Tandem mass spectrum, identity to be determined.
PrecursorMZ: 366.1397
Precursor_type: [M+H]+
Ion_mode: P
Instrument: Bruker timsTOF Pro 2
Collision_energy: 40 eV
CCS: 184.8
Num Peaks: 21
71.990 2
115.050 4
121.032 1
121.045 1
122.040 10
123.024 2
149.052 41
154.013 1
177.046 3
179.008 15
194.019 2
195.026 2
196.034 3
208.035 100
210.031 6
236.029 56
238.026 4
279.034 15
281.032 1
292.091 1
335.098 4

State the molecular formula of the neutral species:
C16H20FN5O2S
Give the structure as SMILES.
CNC(=O)NC(=O)CSc1nnc(-c2ccccc2F)n1CC(C)C
